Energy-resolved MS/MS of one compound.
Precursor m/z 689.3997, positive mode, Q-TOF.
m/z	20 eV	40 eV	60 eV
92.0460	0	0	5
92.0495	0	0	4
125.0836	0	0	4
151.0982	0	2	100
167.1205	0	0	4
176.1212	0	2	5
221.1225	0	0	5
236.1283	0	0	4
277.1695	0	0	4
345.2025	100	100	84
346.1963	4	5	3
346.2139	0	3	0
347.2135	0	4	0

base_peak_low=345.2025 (C17H25N6O2+); base_peak_high=151.0982 (C7H11N4+)
ADDUCT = [2M+H]+
FORMULA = C17H24N6O2
SMILES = COCCN(Cc1cccnc1)C(=O)C1Cn2c(C)nnc2CN1C
